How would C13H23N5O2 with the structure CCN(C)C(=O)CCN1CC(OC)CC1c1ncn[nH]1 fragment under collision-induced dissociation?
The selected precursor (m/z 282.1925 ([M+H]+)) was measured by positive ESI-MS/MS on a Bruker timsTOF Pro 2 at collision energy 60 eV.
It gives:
#MZ;height
70.029;3
70.039;9
78.034;35
80.050;51
82.040;19
86.060;100
86.097;5
93.046;6
95.060;18
96.056;30
97.054;7
107.048;8
108.056;8
112.076;13
114.092;20
120.056;83
122.072;28
132.055;3
149.082;7
181.109;9
Ion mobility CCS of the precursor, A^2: 164.0
